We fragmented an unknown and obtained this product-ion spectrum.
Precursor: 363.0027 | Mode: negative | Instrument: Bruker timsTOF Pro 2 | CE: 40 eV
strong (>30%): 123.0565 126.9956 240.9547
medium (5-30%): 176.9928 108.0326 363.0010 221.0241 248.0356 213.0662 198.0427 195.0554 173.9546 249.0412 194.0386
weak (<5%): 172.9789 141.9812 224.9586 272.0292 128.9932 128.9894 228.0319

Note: [M-H]- assumed; M = 363.0027 + 1.0073 = 364.0100 Da.
Of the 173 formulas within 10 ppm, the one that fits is C13H11ClF2N2O4S (+1.0 ppm, RDBE 8).
Observed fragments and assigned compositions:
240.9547 C7H4ClF2O3S-, loss of C6H6N2O
173.9546 C6H3ClO2S-, loss of C7H7F2N2O2
126.9956 C6H4ClO-, loss of C7H6F2N2O3S
123.0565 C6H7N2O-, loss of C7H3ClF2O3S
108.0326 C5H4N2O-, loss of C8H6ClF2O3S
The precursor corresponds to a C13H11ClF2N2O4S species with structure Cn1cccc(NS(=O)(=O)c2ccc(OC(F)F)c(Cl)c2)c1=O.
Caveat: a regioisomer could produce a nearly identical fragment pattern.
